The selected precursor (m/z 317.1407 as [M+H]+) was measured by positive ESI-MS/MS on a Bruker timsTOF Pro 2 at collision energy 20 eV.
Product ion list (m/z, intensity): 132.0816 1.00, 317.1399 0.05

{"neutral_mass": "316.1324", "formula": "C19H16N4O", "smiles": "N#CCn1c(CN2CCc3ccccc32)nc2ccccc2c1=O", "name": "2-{2-[(2,3-dihydro-1H-indol-1-yl)methyl]-4-oxo-3,4-dihydroquinazolin-3-yl}acetonitrile"}
